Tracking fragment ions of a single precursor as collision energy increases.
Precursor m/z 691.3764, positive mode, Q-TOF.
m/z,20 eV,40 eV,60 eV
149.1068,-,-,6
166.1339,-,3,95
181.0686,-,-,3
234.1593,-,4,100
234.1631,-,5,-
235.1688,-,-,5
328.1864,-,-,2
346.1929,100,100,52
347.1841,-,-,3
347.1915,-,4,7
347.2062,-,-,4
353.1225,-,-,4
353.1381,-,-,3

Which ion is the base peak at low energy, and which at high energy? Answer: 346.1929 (C19H25FN3O2+) and 234.1593 (C13H20N3O+), respectively.
Question: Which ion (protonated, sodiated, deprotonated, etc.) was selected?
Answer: [2M+H]+
Question: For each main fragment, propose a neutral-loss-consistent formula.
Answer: 346.1929 C19H25FN3O2+, 234.1593 C13H20N3O+, 166.1339 C9H16N3+
Question: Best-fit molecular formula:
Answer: C19H24FN3O2
Question: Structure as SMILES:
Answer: Cc1cc(C2CCCN(C(=O)CCCOc3cccc(F)c3)C2)n[nH]1
Question: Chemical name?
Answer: 4-(3-fluorophenoxy)-1-[3-(5-methyl-1H-pyrazol-3-yl)piperidin-1-yl]butan-1-one
